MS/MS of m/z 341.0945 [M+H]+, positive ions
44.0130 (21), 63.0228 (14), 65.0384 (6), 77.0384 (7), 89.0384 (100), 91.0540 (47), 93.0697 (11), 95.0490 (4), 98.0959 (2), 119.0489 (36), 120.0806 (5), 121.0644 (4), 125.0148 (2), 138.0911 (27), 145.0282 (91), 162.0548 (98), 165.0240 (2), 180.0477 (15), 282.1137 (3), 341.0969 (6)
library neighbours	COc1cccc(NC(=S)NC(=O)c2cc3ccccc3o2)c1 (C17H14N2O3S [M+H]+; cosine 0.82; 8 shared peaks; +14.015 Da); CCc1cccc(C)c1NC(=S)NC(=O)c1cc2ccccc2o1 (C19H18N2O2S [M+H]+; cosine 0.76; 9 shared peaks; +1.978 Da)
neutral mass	340.0882
candidate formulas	C12H17N6O2PS (+0.3 ppm), C15H14F2N2O5 (+0.4 ppm), C18H16N2O3S (-2.8 ppm), C9H18FN6O3PS (-3.1 ppm); 50 CHNOPSFCl formulas within 5 ppm
formula	C18H16N2O3S
precursor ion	C18H17N2O3S+
smiles	Cc1cc(O)c(NC(=S)NC(=O)c2cc3ccccc3o2)cc1C
instrument	Orbitrap ID-X, MSn scans merged into one pseudo-MS2
collision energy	stepped or merged NCE 20/30/40/60
